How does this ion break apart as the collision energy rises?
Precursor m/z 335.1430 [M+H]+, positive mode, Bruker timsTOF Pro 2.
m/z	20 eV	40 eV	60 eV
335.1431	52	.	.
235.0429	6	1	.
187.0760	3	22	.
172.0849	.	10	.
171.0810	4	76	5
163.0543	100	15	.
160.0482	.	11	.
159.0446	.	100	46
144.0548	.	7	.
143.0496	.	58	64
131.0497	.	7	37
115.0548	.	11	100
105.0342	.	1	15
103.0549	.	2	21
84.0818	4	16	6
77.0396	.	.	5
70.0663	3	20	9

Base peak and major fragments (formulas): 171.0810 C12H11O+; 143.0496 C10H7O+; 115.0548 C9H7+; 84.0818 C5H10N+; 70.0663 C4H8N+. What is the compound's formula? C17H22N2O3S. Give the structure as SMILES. c1ccc2c(OCC)ccc(S(=O)(=O)NCC3CCCN3)c2c1.
